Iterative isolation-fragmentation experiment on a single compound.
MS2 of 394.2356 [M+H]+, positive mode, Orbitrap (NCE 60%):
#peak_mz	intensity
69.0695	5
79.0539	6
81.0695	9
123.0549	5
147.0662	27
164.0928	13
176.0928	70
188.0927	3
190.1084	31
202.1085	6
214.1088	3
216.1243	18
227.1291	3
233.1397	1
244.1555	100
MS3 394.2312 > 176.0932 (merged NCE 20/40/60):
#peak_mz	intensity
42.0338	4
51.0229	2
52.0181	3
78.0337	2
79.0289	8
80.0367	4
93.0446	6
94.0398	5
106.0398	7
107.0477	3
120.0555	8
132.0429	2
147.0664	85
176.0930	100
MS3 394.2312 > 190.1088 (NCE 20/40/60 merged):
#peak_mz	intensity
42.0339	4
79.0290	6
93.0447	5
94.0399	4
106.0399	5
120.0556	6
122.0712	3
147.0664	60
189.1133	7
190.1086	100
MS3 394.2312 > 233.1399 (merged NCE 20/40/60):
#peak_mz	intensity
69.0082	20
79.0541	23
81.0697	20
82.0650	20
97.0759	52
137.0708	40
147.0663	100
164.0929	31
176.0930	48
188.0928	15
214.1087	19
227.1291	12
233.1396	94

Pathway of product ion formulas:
C21H28N7O+ -(C13H18N2O)-> C8H10N5+
C21H28N7O+ -(C12H16N2O)-> C9H12N5+
{"formula": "C21H27N7O", "smiles": "Cc1nc(N2CCC(COc3cc(C4CCC4)ncn3)CC2)c2cnn(C)c2n1"}
